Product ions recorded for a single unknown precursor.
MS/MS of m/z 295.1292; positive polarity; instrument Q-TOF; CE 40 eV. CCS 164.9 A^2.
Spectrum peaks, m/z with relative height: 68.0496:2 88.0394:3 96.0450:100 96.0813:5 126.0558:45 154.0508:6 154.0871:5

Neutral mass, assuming [M+H]+: 295.1292 - 1.0073 = 294.1219 Da.
Against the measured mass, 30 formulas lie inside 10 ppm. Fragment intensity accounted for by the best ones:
C14H18N2O5 +1.2 ppm, 100%
C11H19FN2O6 -2.7 ppm, 100%
C8H19N6O4P +4.7 ppm, 100%
C12H15FN6O2 -7.2 ppm, 100%
Result: C14H18N2O5 (+1.2 ppm, RDBE 7). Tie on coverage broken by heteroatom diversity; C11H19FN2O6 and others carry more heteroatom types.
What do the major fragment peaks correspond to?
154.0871 C8H12NO2+, loss of C6H7NO3
154.0508 C7H8NO3+, loss of C7H11NO2
126.0558 C6H8NO2+, loss of C8H11NO3
96.0813 C6H10N+, loss of C8H9NO5
96.0450 C5H6NO+, loss of C9H13NO4
Pieces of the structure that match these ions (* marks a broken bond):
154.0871 *OCC(=O)N1C2CCC(C2)C1*
154.0508 *C(=O)COCc1cc(C)on1
126.0558 *COCc1cc(C)on1
96.0813 *C1C2CCC(C2)N1*
Top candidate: (1R,3S,4S)-2-{2-[(5-methyl-1,2-oxazol-3-yl)methoxy]acetyl}-2-azabicyclo[2.2.1]heptane-3-carboxylic acid, C14H18N2O5, SMILES Cc1cc(COCC(=O)N2C3CCC(C3)C2C(=O)O)no1
